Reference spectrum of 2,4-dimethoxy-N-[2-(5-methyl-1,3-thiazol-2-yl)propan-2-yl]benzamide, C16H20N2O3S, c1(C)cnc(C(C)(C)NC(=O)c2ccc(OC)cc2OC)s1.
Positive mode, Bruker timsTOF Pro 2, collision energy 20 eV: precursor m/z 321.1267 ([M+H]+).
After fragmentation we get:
**major [over 30%]** 140.0534 [C7H10NS+], 165.0552 [C9H9O3+]
**moderate [5 to 30%]** 182.0816 [C9H12NO3+]
**minor [up to 5%]** 321.1272 [C16H21N2O3S+]
Collision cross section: 175.3
